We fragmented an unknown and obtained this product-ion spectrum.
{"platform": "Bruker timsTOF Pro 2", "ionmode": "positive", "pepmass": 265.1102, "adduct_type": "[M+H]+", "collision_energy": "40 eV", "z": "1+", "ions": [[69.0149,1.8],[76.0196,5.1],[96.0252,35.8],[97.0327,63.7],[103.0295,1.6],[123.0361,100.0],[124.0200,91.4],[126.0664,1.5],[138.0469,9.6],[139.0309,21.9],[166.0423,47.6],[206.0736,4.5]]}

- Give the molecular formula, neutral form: C12H13FN4O2
- Any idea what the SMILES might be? CC(=O)NC(C)(C)c1noc(-c2ccncc2F)n1
